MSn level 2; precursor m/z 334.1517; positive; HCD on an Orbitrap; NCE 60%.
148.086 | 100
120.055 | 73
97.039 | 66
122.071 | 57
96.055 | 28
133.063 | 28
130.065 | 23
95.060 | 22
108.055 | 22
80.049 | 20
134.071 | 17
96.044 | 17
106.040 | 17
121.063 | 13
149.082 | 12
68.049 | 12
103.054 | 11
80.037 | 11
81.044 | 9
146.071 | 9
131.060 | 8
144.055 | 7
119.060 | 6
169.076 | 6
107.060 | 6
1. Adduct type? [M+H]+
2. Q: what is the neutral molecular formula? C16H15N9
3. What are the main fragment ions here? 148.086 C8H10N3+; 122.071 C6H8N3+; 120.055 C6H6N3+
4. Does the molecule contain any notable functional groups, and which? benzene ring, piperazine, pyrimidine
5. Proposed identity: 2-(4-{[1,2,3,4]TETRAZOLO[5,1-A]PHTHALAZIN-6-YL}PIPERAZIN-1-YL)PYRIMIDINE
6. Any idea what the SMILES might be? c1cnc(N2CCN(c3nn4nnnc4c4ccccc34)CC2)nc1
